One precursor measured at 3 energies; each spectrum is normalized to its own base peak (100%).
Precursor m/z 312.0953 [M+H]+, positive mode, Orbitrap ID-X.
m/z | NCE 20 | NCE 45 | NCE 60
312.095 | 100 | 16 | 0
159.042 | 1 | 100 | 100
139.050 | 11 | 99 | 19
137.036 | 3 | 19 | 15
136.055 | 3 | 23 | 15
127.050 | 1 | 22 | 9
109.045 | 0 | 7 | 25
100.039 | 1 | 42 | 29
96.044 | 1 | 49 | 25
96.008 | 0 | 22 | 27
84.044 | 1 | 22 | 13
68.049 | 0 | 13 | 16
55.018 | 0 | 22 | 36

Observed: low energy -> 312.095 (C14H13F3N3O2+) base peak; high energy -> 159.042 (C8H6F3+) base peak.
1. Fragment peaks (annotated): 159.042 C8H6F3+, 139.050 C6H7N2O2+, 136.055 C8H7FN+, 109.045 C7H6F+
2. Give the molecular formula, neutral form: C14H12F3N3O2
3. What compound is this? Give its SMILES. COc1ncc(C(=O)NCc2ccccc2C(F)(F)F)cn1
4. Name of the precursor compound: 2-METHOXY-N-{[2-(TRIFLUOROMETHYL)PHENYL]METHYL}PYRIMIDINE-5-CARBOXAMIDE
